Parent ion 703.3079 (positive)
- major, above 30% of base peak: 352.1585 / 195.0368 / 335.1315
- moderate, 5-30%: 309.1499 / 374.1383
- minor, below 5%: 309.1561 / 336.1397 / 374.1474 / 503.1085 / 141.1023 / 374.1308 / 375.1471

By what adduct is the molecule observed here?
[2M+H]+
Exact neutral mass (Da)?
351.1507
Molecular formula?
C16H19F2N5O2
Structure, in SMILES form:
NC(=O)N1CCCC(CNC(=O)c2ccc3[nH]c(C(F)F)nc3c2)C1
Instrument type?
Bruker timsTOF Pro 2
Which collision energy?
stepped 20/40/60 eV
Collision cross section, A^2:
250.7
